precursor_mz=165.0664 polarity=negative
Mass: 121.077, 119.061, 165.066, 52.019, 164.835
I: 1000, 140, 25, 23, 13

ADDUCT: [M-H]-
CANDIDATE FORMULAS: C8H10N2O2 (-3.3 ppm)
FORMULA: C8H10N2O2
PRECURSOR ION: C8H9N2O2-
FRAGMENTS: 121.077 C7H9N2-; 119.061 C7H7N2-
RDBE: 5
SMILES: O=C(O)c1n[nH]c2c1CCCC2
INSTRUMENT: Orbitrap ID-X
COLLISION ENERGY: NCE 30%
